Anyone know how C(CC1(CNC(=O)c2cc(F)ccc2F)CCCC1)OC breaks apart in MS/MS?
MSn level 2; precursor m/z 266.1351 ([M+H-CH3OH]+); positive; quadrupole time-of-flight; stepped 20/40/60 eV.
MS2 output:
below 5% at m/z 67.0544; 81.0700.
5-30% at m/z 109.1012; 158.0414; 170.0414.
above 30% of base peak at m/z 113.0200; 141.0155; 266.1352.
CCS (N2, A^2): 155.8
